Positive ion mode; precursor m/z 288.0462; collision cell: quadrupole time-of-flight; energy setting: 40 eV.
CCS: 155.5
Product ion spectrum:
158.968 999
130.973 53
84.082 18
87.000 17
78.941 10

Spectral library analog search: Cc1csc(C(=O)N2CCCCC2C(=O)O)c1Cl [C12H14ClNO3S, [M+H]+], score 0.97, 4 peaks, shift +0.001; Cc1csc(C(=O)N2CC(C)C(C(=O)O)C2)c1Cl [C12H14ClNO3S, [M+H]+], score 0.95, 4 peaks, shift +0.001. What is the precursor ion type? [M+H]+. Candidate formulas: C10H8ClF2N5O (+1.3 ppm), C12H14ClNO3S (+2.2 ppm), C6H15ClN5O2PS (+5.8 ppm), C9H12ClF2NO5 (+6.0 ppm), C10H11ClFN5S (-6.4 ppm); 47 CHNOPSFCl formulas within 10 ppm. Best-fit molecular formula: C12H14ClNO3S. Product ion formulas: 158.968 C6H4ClOS+, 130.973 C5H4ClS+. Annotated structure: Cc1csc(C(=O)N(C2CC2)C(C)C(=O)O)c1Cl.
